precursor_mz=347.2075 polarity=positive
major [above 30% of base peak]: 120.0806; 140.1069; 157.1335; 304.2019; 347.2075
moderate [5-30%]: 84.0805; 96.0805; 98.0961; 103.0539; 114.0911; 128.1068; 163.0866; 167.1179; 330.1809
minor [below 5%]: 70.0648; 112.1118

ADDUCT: [M+H]+
NEUTRAL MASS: 346.2005
FORMULA: C18H26N4O3
FRAGMENTS: 304.2019 C17H26N3O2+, 157.1335 C8H17N2O+, 140.1069 C8H14NO+, 120.0806 C8H10N+, 114.0911 C6H12NO+
SMILES: NC(=O)NC(Cc1ccccc1)C(=O)NCC1CN2CCCC2CO1
INSTRUMENT: Orbitrap ID-X
COLLISION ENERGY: stepped or merged NCE 20/30/60
